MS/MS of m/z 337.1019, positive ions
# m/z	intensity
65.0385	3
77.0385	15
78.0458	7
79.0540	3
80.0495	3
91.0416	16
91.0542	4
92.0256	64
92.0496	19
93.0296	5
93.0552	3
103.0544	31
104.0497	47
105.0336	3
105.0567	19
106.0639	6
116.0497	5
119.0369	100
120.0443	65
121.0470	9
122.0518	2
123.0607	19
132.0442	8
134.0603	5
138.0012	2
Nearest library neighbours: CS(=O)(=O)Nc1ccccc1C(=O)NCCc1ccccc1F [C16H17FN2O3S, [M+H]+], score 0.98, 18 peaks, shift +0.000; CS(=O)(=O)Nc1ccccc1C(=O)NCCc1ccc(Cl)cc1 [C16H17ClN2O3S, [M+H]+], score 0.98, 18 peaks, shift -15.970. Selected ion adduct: [M+H]+. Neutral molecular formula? C16H17FN2O3S. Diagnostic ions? 91.0542 = benzyl/tropylium; 77.0385 = phenyl. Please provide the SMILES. CS(=O)(=O)Nc1ccccc1C(=O)NCCc1cccc(F)c1. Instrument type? Bruker timsTOF Pro 2. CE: 60 eV. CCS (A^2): 171.7.
